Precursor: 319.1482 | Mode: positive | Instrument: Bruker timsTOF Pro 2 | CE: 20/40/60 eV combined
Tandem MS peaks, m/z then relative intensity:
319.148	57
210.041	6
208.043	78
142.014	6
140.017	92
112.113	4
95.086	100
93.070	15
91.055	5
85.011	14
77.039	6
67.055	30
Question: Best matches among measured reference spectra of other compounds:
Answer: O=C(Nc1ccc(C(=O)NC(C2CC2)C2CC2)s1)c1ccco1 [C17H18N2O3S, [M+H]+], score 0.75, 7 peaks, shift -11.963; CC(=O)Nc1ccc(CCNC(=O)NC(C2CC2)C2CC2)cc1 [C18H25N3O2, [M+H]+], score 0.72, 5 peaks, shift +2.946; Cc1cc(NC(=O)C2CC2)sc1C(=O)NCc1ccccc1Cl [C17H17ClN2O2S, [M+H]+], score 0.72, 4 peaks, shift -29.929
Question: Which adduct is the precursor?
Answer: [M+H]+
Question: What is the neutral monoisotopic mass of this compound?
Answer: 318.1402
Question: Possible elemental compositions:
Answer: C12H25F3N2S2 (-0.6 ppm), C17H22N2O2S (+2.3 ppm), C11H22ClF3N4O (-7.9 ppm), C10H23FN2O8 (-9.2 ppm); 47 CHNOPSFCl formulas within 10 ppm
Question: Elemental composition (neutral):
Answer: C17H22N2O2S
Question: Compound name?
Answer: 5-cyclopropaneamido-N-(dicyclopropylmethyl)-3-methylthiophene-2-carboxamide
Question: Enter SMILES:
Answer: C1CC1C(NC(=O)c1sc(NC(=O)C2CC2)cc1C)C1CC1
